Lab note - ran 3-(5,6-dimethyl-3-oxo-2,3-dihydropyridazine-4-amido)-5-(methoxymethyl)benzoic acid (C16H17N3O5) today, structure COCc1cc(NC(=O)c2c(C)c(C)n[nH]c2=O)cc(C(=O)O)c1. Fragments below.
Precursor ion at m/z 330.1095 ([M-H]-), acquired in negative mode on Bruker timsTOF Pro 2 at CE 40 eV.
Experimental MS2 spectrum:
DOMINANT: m/z 123.057 [C6H7N2O-]
INTERMEDIATE: m/z 95.062 [C5H7N2-]; 136.077 [C8H10NO-]; 162.057 [C9H8NO2-]; 180.067 [C9H10NO3-]
MINOR: m/z 106.066 [C7H8N-]; 180.073
CCS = 183.9
